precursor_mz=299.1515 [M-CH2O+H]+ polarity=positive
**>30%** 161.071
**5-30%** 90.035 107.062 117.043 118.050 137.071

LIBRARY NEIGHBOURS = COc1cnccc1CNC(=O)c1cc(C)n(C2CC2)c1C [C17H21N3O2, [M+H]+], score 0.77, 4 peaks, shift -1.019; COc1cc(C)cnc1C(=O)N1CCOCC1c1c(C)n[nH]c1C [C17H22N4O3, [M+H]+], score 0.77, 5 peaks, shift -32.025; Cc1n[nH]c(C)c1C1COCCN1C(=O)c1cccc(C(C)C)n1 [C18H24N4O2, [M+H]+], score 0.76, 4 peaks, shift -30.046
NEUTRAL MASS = 328.1535
CANDIDATE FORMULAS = C9H22ClFN8O2 (+2.9 ppm), C11H22F2N4O5 (-3.2 ppm), C17H20N4O3 (+3.8 ppm), C13H24F3N2O2P (+6.2 ppm); 43 CHNOPSFCl formulas within 10 ppm
FORMULA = C17H20N4O3
PRECURSOR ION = C16H19N4O2+
FRAGMENTS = 161.071 C9H9N2O+; 137.071 C7H9N2O+; 107.062 C6H7N2+; 90.035 C6H4N+
GROUPS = aniline nitrogen, benzene ring, pyrazole
SMILES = Cn1nccc1C1OCCCC1CNc1ccc2oc(=O)[nH]c2c1
INSTRUMENT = Bruker timsTOF Pro 2
COLLISION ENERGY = 40 eV
CCS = 167.4
